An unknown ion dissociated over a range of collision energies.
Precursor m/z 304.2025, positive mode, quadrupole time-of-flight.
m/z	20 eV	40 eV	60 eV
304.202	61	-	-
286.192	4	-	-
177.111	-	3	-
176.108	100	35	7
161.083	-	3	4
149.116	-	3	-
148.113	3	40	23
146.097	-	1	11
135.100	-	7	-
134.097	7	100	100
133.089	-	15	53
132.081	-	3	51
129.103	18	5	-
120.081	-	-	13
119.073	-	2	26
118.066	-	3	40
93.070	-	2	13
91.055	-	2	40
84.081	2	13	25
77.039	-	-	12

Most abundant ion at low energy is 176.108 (C11H14NO+); at high energy it is 134.097 (C9H12N+).
Adduct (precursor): [M+H]+. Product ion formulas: 176.108 C11H14NO+; 148.113 C10H14N+; 146.097 C10H12N+; 134.097 C9H12N+; 133.089 C9H11N+; 132.081 C9H10N+; 129.103 C6H13N2O+; 120.081 C8H10N+. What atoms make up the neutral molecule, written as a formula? C17H25N3O2. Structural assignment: CN(C)c1cccc(CCC(=O)NC2CCCCNC2=O)c1.
